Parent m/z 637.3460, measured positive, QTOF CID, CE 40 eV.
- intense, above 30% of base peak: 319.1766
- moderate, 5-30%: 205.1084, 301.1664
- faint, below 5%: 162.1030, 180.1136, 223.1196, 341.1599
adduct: [2M+H]+
neutral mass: 318.1692
formula: C16H22N4O3
smiles: Cc1cc(C(=O)NCC2CC(c3nncn3C)CC2O)oc1C
